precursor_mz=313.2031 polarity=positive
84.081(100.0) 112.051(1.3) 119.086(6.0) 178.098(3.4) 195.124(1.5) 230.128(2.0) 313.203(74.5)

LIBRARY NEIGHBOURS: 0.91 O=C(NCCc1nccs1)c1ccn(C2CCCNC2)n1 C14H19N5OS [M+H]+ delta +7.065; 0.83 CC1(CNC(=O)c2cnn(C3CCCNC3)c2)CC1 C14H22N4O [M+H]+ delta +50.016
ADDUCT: [M+H]+
FORMULA: C18H24N4O
FRAGMENTS: 178.098 C9H12N3O+, 119.086 C9H11+, 84.081 C5H10N+
DIAGNOSTIC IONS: 84.081 = tetrahydropyridinium (piperidine type)
GROUPS: amide, secondary amine, benzene ring, piperidine, pyrazole
SMILES: Cc1ccccc1C(C)NC(=O)c1ccn(C2CCCNC2)n1
NAME: N-[1-(2-methylphenyl)ethyl]-1-(piperidin-3-yl)-1H-pyrazole-3-carboxamide
INSTRUMENT: Bruker timsTOF Pro 2
COLLISION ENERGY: 20 eV
CCS: 184.4
